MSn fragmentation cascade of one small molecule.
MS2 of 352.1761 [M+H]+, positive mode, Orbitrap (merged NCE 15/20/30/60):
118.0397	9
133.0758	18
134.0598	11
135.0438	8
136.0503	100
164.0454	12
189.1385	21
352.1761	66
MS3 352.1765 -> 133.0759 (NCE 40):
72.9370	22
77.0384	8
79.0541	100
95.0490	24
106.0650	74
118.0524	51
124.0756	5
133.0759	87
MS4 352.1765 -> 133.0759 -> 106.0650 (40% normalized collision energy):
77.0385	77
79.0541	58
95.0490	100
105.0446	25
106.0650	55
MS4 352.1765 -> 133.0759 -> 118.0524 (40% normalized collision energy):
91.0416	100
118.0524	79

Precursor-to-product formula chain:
C19H22N5O2+ -(C11H13N3O2)-> C8H9N2+ -(CHN)-> C7H8N+
C19H22N5O2+ -(C11H13N3O2)-> C8H9N2+ -(CH3)-> C7H6N2+
formula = C19H21N5O2
smiles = Cc1cc(C(=O)NCC(C)C)ccc1NC(=O)c1ccc2[nH]ncc2n1
